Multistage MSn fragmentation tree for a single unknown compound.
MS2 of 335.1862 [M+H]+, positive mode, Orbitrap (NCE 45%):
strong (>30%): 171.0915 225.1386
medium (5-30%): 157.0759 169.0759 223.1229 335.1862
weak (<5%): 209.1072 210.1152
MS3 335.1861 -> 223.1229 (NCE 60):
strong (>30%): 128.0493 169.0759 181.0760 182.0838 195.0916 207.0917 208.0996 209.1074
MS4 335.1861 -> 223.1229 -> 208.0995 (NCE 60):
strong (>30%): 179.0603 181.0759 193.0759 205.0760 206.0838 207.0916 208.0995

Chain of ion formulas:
C20H23N4O+ -(C5H8N2O)-> C15H15N2+ -(CH3)-> C14H12N2+
{"formula": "C20H22N4O", "smiles": "c1cc(N2CCCC(COc3ncc(C)cn3)C2)c2ccccc2n1"}
